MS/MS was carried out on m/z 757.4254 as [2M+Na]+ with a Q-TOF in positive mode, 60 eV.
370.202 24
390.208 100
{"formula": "C18H27F2N5O", "fragments": "390.208 C18H27F2N5NaO+"}
